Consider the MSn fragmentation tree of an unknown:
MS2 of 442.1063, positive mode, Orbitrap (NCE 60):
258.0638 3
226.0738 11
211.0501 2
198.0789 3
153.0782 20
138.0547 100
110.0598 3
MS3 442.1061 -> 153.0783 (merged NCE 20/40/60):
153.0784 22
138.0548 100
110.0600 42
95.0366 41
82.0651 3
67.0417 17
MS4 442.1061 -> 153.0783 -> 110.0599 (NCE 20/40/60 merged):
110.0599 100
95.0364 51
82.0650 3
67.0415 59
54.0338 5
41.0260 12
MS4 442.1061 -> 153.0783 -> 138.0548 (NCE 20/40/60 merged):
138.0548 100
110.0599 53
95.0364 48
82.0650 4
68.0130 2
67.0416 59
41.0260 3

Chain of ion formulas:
C21H20N3O6S+ -(C13H9N2O4S)-> C8H11NO2+ -(C2H3O)-> C6H8NO+
C21H20N3O6S+ -(C13H9N2O4S)-> C8H11NO2+ -(CH3)-> C7H8NO2+
adduct: [M+H]+
formula: C21H19N3O6S
smiles: c1c(S(=O)(=O)Nc2cc(OC)ccc2OC)ccc2c1C(=O)N(C)c1ncccc1O2
